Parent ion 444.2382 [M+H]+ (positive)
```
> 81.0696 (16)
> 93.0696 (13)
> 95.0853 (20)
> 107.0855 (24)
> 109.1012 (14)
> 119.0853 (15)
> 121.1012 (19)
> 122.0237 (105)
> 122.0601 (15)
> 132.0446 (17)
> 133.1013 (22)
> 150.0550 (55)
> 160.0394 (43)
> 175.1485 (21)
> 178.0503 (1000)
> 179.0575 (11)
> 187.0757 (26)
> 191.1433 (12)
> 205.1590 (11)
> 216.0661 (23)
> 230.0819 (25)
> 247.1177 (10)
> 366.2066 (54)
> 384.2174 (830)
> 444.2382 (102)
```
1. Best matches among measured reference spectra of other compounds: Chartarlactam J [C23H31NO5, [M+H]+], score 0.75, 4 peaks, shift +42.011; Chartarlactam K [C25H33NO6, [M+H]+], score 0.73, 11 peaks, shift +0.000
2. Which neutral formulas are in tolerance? C25H33NO6 (+0.3 ppm), C18H39ClFN5S2 (-2.3 ppm), C18H30F5N5O2 (-2.4 ppm); 48 CHNOPSFCl formulas within 5 ppm
3. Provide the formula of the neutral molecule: C25H33NO6
4. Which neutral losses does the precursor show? C2H4O2 (acetic acid) to 384.2174
5. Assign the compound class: Isoindoles and derivatives / Isoindoles
6. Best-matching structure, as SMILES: CC(=O)OC1CC2(C)C(CCC(C)C23Cc2c(O)cc4c(c2O3)CNC4=O)C(C)(C)C1O
7. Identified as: Stachyin A
8. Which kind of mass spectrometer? Orbitrap ID-X
9. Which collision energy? NCE 15/20/60 merged
